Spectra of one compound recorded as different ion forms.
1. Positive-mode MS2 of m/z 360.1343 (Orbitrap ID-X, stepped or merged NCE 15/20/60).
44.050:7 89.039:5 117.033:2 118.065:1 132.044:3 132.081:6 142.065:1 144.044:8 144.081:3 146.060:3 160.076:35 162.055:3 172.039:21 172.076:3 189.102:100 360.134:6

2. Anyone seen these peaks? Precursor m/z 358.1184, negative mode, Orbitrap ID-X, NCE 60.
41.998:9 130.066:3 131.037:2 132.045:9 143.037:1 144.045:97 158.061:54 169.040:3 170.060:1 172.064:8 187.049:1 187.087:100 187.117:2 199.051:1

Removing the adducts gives 359.1270 from 360.1343 as [M+H]+; 359.1257 from 358.1184 as [M-H]-.
Predicted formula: C21H17N3O3
Which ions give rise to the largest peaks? from the [M-H]- precursor, 187.087 C11H11N2O-; 158.061 C10H8NO-; 144.045 C9H6NO-; 132.045 C8H6NO-; 41.998 CNO-
What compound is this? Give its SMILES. O=C(c1c[nH]c(=O)c2ccccc12)N1CCC2(C1)C(=O)Nc1ccccc12
